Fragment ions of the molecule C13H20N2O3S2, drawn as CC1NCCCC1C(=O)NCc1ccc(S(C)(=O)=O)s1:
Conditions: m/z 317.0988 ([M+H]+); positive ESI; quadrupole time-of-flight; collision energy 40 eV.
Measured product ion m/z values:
(82.066,30) | (85.011,25) | (98.097,336) | (112.022,28) | (113.006,999) | (126.092,134) | (138.002,31) | (174.988,537) | (194.064,123) | (195.071,37) | (274.057,129)
